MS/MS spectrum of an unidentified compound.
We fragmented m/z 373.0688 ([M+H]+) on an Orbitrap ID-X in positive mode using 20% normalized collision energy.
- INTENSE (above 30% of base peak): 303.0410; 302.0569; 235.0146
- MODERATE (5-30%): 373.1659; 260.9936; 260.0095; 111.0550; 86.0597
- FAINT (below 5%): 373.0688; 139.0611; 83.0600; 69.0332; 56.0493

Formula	C13H11F3N6O2S
Smiles	FC(F)(F)Oc1ccc2nc(NC(=O)CCCn3cnnn3)sc2c1
